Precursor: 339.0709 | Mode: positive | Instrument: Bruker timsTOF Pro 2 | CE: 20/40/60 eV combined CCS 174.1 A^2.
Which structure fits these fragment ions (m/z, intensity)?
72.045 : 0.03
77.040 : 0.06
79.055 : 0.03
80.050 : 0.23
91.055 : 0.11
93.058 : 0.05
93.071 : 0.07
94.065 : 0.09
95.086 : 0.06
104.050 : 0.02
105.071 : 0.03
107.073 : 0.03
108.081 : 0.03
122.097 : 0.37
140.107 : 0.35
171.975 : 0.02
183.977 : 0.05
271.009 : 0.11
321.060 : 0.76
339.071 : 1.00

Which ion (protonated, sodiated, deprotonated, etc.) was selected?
[M+H]+
Which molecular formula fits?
C15H19BrN2O2
Inferred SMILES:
O=C(CN1CC(O)CC1C1CC1)Nc1ccc(Br)cc1
